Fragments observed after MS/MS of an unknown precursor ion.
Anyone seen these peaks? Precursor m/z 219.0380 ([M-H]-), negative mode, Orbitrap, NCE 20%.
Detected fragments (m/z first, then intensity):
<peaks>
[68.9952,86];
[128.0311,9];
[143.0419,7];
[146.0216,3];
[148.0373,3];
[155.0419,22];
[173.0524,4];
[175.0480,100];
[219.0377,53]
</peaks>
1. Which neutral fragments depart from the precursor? CO2 (carbon dioxide) to 175.0480
2. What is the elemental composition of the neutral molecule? C8H7F3N2O2
3. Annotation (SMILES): O=C(O)CNc1ccc(C(F)(F)F)cn1
